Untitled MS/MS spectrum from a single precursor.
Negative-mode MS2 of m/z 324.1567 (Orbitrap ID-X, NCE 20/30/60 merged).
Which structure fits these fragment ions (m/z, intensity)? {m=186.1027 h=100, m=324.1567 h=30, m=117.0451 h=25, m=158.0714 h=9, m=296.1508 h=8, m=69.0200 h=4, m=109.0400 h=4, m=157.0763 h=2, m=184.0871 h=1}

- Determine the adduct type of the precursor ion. [M-H]-
- Exact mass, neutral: 325.1651
- Any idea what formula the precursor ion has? C16H18N7O-
- Determine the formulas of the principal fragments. 186.1027 C11H12N3-, 158.0714 C9H8N3-, 117.0451 C7H5N2-, 69.0200 CHN4-
- Give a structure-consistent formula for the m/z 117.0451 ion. C7H5N2-
- Assign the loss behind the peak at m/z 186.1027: C5H6N4O
- Which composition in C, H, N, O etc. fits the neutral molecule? C16H19N7O
- What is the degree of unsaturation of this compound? 11
- Functional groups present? amide, benzene ring, pyrrolidine, imidazole
- Deduced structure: O=C(CCCn1cnnn1)N1CCCC1c1nc2ccccc2[nH]1
